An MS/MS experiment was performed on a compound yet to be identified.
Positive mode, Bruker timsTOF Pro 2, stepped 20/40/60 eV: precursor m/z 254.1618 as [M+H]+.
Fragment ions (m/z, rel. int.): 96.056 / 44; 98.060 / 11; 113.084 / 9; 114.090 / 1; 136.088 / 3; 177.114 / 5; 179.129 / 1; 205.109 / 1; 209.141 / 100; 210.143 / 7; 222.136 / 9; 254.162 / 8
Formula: C11H19N5O2
Smiles: COCC1(C(N)=O)CCCN1Cc1cnn(C)n1
